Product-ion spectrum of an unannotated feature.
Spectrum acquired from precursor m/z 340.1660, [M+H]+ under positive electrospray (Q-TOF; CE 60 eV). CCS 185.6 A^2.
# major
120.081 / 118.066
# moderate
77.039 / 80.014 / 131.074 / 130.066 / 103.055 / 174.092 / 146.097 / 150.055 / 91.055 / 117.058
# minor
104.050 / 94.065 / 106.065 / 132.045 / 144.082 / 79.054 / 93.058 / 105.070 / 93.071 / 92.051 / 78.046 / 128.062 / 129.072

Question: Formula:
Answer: C19H21N3O3
Question: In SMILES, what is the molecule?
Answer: CC1CC(NC(=O)c2onc3c2CCCC3)C(=O)N1c1ccccc1
